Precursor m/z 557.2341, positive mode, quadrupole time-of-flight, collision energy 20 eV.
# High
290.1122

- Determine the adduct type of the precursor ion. [2M+Na]+
- Formula: C12H17N3O4
- Product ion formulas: 290.1122 C12H17N3NaO4+
